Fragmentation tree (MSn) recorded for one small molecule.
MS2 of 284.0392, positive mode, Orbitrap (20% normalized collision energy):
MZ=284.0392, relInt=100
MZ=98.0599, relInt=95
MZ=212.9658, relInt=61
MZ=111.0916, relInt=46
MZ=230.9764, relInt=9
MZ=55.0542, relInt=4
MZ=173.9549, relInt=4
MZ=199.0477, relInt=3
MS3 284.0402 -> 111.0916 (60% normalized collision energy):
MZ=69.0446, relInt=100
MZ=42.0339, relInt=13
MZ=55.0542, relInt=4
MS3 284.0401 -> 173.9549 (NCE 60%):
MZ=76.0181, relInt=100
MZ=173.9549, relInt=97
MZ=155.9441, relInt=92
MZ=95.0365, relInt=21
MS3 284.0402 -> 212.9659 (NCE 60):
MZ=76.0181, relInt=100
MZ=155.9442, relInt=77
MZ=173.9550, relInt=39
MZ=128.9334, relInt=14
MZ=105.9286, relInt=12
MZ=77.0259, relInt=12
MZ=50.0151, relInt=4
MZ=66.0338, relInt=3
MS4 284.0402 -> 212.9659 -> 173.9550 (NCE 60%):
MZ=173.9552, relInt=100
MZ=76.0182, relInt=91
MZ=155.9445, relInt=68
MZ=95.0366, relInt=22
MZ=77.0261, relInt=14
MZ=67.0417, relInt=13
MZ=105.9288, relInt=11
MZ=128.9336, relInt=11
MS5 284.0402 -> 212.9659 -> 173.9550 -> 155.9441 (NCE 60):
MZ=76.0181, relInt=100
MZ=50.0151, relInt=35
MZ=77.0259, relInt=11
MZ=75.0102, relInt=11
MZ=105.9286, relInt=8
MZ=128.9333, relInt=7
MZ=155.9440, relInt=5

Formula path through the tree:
C11H15BrN3O+ -(C5H4BrNO)-> C6H11N2+
C11H15BrN3O+ -(C4H9N)-> C7H6BrN2O+ -(C2HN)-> C5H5BrNO+ -(H2O)-> C5H3BrN+
- How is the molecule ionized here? [M+H]+
- Top-ranked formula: C11H14BrN3O
- Predicted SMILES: CN(C(=O)N1CCCC1)c1ccc(Br)cn1
